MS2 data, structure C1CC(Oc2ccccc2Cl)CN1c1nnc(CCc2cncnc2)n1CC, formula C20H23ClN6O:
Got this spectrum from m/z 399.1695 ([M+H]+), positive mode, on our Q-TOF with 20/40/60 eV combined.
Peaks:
strong (>30%): 399.1705 [C20H24ClN6O+] 231.1357 [C11H15N6+]
medium (5-30%): 203.1045 [C9H11N6+] 271.1669 [C14H19N6+] 243.1356 [C12H15N6+] 107.0607 [C6H7N2+] 202.1087 [C10H12N5+] 174.0779 [C8H8N5+]
CCS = 189.3
